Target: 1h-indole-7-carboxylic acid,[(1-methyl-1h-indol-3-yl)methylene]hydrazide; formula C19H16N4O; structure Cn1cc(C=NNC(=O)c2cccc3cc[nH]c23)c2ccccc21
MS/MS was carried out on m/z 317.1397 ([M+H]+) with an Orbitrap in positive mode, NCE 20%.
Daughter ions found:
strong (>30%): 144.0443 [C9H6NO+] 157.0760 [C10H9N2+] 317.1396 [C19H17N4O+]
medium (5-30%): 200.0819 [C11H10N3O+]
weak (<5%): 174.1027 [C10H12N3+] 186.0664 [C10H8N3O+]
